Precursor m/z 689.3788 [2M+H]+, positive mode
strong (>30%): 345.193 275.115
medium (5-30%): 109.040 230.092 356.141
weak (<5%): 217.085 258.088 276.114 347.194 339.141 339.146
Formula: C18H24N4O3
Groups: amide; benzene ring; pyrazole
Smiles: CC(C)C(C)NC(=O)COc1ccc(NC(=O)c2cnn(C)c2)cc1
Instrument: Bruker timsTOF Pro 2
Collision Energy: 20/40/60 eV combined
Ccs: 266.9
